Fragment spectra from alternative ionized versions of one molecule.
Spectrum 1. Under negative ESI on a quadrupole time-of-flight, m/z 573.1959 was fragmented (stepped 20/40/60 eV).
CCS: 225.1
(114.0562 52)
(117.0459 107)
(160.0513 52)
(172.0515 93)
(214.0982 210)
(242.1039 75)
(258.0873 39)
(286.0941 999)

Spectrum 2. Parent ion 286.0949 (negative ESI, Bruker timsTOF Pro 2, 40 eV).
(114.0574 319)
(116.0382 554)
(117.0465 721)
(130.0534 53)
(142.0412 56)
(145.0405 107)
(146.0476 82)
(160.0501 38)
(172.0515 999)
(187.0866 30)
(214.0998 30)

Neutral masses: 287.1016 from 573.1959 as [2M-H]-; 287.1022 from 286.0949 as [M-H]-.
- Which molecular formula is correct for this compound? C13H13N5O3
- Exercise: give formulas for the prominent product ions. from the [M-H]- precursor, 114.0574 C5H8NO2-
- Best-matching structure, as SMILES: O=C(O)C1CCN(C(=O)c2ccc(-n3cnnn3)cc2)C1
- Identify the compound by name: 1-[4-(1H-1,2,3,4-tetrazol-1-yl)benzoyl]pyrrolidine-3-carboxylic acid
